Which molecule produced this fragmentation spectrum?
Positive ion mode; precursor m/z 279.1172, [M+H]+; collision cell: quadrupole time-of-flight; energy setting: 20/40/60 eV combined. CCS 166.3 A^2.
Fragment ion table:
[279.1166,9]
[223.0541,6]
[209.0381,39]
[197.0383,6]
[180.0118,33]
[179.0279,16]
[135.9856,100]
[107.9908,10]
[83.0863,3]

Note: [M+H]+ assumed; M = 279.1172 - 1.0073 = 278.1099 Da.
My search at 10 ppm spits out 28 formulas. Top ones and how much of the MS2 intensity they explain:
C8H17F3N2O5 +3.5 ppm, 91%
C14H18N2O2S +3.7 ppm, 99%
C13H20ClFO3 +5.1 ppm, 32%
On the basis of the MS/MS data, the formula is C14H18N2O2S (+3.7 ppm; 7 rings and double bonds).
Top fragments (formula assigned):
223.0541 C10H11N2O2S+, loss of butene (C4H8)
209.0381 C9H9N2O2S+, loss of C5H10
197.0383 C8H9N2O2S+, loss of C6H10
180.0118 C8H6NO2S+, loss of C6H13N
179.0279 C8H7N2OS+, loss of C6H12O
135.9856 C6H2NOS+, loss of C8H17NO
107.9908 C5H2NS+, loss of C9H17NO2
Structural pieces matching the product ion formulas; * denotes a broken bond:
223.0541 *C1CN(C(=O)c2cscc2C#N)CCO1
209.0381 *CN(CCO*)C(=O)c1cscc1C#N
197.0383 *OCCN(*)C(=O)c1cscc1C#N
135.9856 *C(=O)c1cscc1C#N
Annotation: CC(C)(C)C1CN(C(=O)c2cscc2C#N)CCO1, C14H18N2O2S
